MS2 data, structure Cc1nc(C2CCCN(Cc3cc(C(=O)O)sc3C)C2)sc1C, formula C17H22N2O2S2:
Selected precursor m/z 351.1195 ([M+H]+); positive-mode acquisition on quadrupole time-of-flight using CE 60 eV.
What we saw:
strong (>30%): 127.022 [C6H7OS+] 155.017 [C7H7O2S+]
medium (5-30%): 77.039 [C6H5+] 78.047 [C6H6+] 109.011 [C6H5S+] 111.027 [C6H7S+] 137.007 [C7H5OS+] 140.054 [C7H10NS+] 168.085 [C9H14NS+]
weak (<5%): 85.011 [C4H5S+] 99.027 [C5H7S+] 110.019 [C6H6S+] 126.038 [C6H8NS+]
CCS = 179.8
